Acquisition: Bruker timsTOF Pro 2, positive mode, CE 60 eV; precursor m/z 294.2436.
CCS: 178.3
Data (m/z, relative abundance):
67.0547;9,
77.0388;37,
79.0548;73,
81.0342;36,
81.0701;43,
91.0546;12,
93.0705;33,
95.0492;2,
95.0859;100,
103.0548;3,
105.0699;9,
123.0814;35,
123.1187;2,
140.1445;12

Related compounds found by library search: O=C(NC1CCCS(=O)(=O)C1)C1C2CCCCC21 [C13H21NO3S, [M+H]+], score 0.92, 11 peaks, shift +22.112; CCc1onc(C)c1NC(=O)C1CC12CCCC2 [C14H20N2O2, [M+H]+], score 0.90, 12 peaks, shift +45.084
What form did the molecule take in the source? [M+H]+
Monoisotopic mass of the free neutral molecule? 293.2355
Possible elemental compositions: C11H31N7S (+0.5 ppm), C15H32FNO3 (-1.0 ppm), C18H31NO2 (+2.9 ppm), C11H28FN7O (+8.1 ppm); 6 CHNOPSFCl formulas within 10 ppm
Q: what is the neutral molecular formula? C18H31NO2
Formula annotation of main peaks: 123.0814 C8H11O+; 95.0859 C7H11+; 93.0705 C7H9+; 91.0546 C7H7+; 81.0701 C6H9+; 81.0342 C5H5O+; 79.0548 C6H7+; 77.0388 C6H5+
Precursor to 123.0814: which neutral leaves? C10H21NO
What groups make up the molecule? amide; methoxy
Molecular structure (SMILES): C1CCCC2C1C2C(=O)NCC1(CCOC)CCCCC1
